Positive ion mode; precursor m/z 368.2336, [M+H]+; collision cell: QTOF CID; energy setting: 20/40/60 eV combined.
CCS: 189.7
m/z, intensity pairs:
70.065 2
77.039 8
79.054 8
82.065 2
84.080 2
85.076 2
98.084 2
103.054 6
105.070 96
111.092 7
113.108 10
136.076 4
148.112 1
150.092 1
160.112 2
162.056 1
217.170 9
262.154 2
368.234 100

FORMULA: C22H29N3O2
SMILES: COc1cccc(NC(=O)CN2CCCN(Cc3ccccc3C)CC2)c1
